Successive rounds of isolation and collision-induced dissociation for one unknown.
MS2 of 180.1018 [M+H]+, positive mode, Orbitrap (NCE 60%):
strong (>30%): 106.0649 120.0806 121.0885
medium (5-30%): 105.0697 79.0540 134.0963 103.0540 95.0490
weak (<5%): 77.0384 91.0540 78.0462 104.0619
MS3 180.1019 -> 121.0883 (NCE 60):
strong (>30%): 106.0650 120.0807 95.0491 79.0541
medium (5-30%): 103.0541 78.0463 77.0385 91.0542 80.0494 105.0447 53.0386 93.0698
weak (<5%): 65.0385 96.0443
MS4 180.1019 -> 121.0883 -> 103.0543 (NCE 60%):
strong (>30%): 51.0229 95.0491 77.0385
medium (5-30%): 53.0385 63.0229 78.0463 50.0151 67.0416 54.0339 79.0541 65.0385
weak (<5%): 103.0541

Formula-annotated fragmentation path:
C10H14NO2+ -(C2H3O2)-> C8H11N+ -(H4N)-> C8H7+
{"formula": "C10H13NO2", "smiles": "Cc1cccc(C)c1NCC(=O)O"}
